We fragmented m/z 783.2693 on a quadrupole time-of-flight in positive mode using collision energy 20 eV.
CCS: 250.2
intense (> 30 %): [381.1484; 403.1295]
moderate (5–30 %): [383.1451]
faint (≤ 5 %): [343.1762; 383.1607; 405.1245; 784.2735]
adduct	[2M+Na]+
formula	C18H24N2O5S
